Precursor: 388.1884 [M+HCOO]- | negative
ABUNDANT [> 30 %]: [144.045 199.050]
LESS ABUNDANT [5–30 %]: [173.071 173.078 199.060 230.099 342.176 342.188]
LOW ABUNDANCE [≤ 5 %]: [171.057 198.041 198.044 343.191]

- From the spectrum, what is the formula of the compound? C19H25N3O3
- Formula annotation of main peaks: 199.050 C11H7N2O2-, 198.044 C11H6N2O2-, 173.071 C10H9N2O-, 171.057 C10H7N2O-, 144.045 C9H6NO-
- Molecule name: 3-[(2-hydroxycyclohexyl)methyl]-3-methyl-1-[(2-oxo-1,2-dihydroquinolin-4-yl)methyl]urea
- Assigned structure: C1CCCC(O)C1CN(C)C(=O)NCc1cc(=O)[nH]c2ccccc12
- MS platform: Bruker timsTOF Pro 2
- CE: 40 eV
- CCS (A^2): 193.3
